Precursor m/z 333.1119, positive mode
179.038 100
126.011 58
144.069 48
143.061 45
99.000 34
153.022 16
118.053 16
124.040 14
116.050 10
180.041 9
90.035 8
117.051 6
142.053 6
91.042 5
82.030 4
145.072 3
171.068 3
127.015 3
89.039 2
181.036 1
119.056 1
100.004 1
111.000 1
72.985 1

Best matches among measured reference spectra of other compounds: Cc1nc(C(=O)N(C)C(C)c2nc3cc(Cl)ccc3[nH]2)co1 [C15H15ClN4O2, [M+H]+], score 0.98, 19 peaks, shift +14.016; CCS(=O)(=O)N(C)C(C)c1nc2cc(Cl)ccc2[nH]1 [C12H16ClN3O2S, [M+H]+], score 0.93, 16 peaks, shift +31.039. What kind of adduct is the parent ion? [M+H]+. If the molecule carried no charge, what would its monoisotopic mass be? 332.1040. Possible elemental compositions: C16H17ClN4O2 (+1.9 ppm), C11H25O7PS (-3.7 ppm), C11H18Cl2N8 (+4.4 ppm), C8H22Cl2N8S (-5.7 ppm); 81 CHNOPSFCl formulas within 10 ppm. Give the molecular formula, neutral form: C16H17ClN4O2. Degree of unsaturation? 10. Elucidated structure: Cc1nc(C(=O)N(C)C(C)c2nc3cc(Cl)ccc3[nH]2)c(C)o1. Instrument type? Bruker timsTOF Pro 2. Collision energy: 60 eV. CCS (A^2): 181.2.
